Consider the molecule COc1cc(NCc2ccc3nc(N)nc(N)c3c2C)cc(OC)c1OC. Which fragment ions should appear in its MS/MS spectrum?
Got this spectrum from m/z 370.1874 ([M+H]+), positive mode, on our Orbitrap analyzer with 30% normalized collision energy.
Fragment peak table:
|peak|ProductMz|Abund|Ion|
|-----|-----|-----|-----|
|1|187.0978|100|C10H11N4+|
|2|188.1055|9|C10H12N4+|
|3|370.1873|3|C19H24N5O3+|
